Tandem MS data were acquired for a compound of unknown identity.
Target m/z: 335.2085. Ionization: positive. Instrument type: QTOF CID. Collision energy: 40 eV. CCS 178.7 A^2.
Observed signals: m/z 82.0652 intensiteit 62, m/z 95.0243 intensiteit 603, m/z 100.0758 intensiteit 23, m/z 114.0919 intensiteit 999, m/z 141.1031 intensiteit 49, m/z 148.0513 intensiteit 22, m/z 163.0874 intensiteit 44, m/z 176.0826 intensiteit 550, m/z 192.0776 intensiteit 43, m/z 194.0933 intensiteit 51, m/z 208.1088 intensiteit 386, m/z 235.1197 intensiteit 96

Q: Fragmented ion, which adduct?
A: [M+H]+
Q: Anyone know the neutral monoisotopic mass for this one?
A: 334.2005
Q: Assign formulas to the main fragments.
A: 235.1197 C11H15N4O2+, 208.1088 C10H14N3O2+, 176.0826 C9H10N3O+, 163.0874 C9H11N2O+, 141.1031 C7H13N2O+, 114.0919 C6H12NO+, 95.0243 C4H3N2O+, 82.0652 C5H8N+
Q: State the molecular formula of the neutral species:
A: C17H26N4O3
Q: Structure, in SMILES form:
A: C1CCC(n2nccc2C(=O)N2CCCC2(COC)C(=O)NC)C1
Q: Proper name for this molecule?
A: 1-(1-cyclopentyl-1H-pyrazole-5-carbonyl)-2-(methoxymethyl)-N-methylpyrrolidine-2-carboxamide
